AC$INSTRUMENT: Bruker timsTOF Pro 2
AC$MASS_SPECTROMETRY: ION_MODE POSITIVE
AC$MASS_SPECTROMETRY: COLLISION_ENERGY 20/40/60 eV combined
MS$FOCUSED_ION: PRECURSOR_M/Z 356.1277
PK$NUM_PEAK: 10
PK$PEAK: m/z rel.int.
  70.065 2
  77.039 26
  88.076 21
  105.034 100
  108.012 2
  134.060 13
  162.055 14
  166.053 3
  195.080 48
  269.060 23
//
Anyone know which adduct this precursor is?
[M+H]+
Exact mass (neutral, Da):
355.1202
Formula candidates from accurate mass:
C15H21N3O5S (+0.7 ppm), C8H18F5N7OS (-2.7 ppm), C10H16F3N7O4 (-3.3 ppm); 81 CHNOPSFCl formulas within 10 ppm
Which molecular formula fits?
C15H21N3O5S
Annotated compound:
N-[2-(morpholine-4-sulfonyl)ethyl]-2-(phenylformamido)acetamide
Structure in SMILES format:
O=C(CNC(=O)c1ccccc1)NCCS(=O)(=O)N1CCOCC1
